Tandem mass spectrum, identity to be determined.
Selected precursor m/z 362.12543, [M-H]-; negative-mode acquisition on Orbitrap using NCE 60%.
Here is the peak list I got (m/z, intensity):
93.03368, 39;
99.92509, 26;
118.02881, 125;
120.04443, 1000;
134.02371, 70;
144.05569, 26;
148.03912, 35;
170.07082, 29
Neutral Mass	363.1331
Precursor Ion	C19H16N5O3-
Formula	C19H17N5O3
Rdbe	14
Groups	amide, benzene ring, pyridine, pyrazole
Smiles	Cn1nc(-c2cccnc2)cc1CNC(=O)Cn1c(=O)oc2ccccc21
